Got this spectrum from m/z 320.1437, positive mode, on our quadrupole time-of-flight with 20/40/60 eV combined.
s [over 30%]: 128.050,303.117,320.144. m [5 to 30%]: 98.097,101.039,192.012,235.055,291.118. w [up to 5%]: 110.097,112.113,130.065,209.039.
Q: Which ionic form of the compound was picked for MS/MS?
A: [M+H]+
Q: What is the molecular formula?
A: C16H21N3O2S
Q: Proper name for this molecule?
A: 1-[3-methyl-1-(quinoline-5-sulfonyl)piperidin-2-yl]methanamine
Q: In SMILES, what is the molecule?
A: CC1CCCN(S(=O)(=O)c2cccc3ncccc23)C1CN
